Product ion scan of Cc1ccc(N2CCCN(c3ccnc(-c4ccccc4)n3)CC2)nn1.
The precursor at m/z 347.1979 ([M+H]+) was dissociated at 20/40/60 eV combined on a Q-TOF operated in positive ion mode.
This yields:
LARGE (over 30%): m/z 150.103 [C8H12N3+], 176.118 [C10H14N3+], 347.199 [C20H23N6+]
MEDIUM (5 to 30%): m/z 122.072 [C6H8N3+], 148.088 [C8H10N3+], 155.061 [C10H7N2+], 184.087 [C11H10N3+], 212.118 [C13H14N3+]
CCS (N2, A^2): 177.2
